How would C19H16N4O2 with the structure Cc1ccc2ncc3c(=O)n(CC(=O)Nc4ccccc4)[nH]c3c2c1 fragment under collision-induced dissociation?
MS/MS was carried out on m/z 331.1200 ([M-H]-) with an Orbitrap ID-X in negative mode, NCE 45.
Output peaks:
210.0663	100	C12H8N3O-
92.0499	68	C6H6N-
238.0612	13	C13H8N3O2-
147.0556	7
41.9980	4	CNO-
